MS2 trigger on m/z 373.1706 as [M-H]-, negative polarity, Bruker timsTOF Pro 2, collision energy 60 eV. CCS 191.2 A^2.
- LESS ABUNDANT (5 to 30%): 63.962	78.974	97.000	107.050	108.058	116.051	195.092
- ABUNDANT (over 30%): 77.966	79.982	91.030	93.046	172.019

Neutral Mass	374.1776
Formula	C19H26N4O2S
Rdbe	9
Smiles	CC1CCCCN1Cc1ccccc1CNc1ncccc1S(N)(=O)=O
Name	2-[({2-[(2-methylpiperidin-1-yl)methyl]phenyl}methyl)amino]pyridine-3-sulfonamide
